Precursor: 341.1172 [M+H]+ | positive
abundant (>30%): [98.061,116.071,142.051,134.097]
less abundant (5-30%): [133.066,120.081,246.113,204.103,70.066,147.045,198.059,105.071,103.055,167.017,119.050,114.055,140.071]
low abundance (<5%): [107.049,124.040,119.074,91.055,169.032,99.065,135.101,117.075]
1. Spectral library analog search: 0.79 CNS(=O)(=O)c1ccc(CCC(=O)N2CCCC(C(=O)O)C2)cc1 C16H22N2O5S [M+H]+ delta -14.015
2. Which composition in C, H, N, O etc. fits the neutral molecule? C15H20N2O5S
3. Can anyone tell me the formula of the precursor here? C15H21N2O5S+
4. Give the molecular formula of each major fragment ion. 142.051 C6H8NO3+, 116.071 C5H10NO2+, 98.061 C5H8NO+
5. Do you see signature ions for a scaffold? 70.066 = pyrrolinium (proline/pyrrolidine immonium)
6. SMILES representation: CNS(=O)(=O)c1ccc(CCC(=O)N2CCC(C(=O)O)C2)cc1
7. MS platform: Bruker timsTOF Pro 2
8. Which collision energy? 40 eV
9. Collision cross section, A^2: 170.8
